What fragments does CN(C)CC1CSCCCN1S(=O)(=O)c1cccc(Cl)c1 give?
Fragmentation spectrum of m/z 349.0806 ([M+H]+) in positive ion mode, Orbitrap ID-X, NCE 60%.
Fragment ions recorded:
84.0803	100	C5H10N+
61.0103	48	C2H5S+
174.9614	42	C6H4ClO2S+
139.0054	30
58.0648	28	C3H8N+
129.0097	26
102.0367	26	C4H8NS+
129.0603	23	C6H11NS+
69.0569	22	C4H7N+
87.0259	19	C4H7S+
96.0803	16	C6H10N+
82.0647	16	C5H8N+
68.0491	16	C4H6N+
116.0524	12	C5H10NS+
42.0336	12	C2H4N+
100.0211	10	C4H6NS+
44.9791	9	CHS+
70.0647	9	C4H8N+
218.0040	8
75.0259	7	C3H7S+
